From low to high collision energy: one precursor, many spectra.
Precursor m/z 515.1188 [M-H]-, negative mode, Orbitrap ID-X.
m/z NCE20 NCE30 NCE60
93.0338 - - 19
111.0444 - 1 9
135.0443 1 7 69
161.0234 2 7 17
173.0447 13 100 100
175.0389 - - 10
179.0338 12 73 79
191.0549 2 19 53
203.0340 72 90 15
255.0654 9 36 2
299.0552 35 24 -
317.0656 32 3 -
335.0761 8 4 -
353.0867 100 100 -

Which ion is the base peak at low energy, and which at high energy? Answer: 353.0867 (C16H17O9-) and 173.0447 (C7H9O5-), respectively.
{"fragments": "353.0867 C16H17O9-, 317.0656 C16H13O7-, 299.0552 C16H11O6-, 255.0654 C15H11O4-, 203.0340 C11H7O4-, 191.0549 C7H11O6-, 179.0338 C9H7O4-, 175.0389 C10H7O3-", "formula": "C25H24O12", "smiles": "O=C(C=Cc1ccc(O)c(O)c1)OC1C(O)CC(OC(=O)C=Cc2ccc(O)c(O)c2)(C(=O)O)CC1O", "name": "1,4-Dicaffeoylquinic acid"}
